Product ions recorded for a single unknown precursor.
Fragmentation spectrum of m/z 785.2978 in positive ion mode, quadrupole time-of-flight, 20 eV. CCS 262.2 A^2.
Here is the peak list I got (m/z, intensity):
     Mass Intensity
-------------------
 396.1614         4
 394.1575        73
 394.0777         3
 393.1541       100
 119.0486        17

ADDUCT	[2M+H]+
PRECURSOR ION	C38H39F6N8O4+
FRAGMENTS	119.0486 C8H7O+
FORMULA	C19H19F3N4O2
RDBE	11
GROUPS	amide; benzene ring; piperidine; pyrimidine; trifluoromethyl
SMILES	Cc1ccccc1C(=O)NC1CCN(C(=O)c2cnc(C(F)(F)F)nc2)CC1
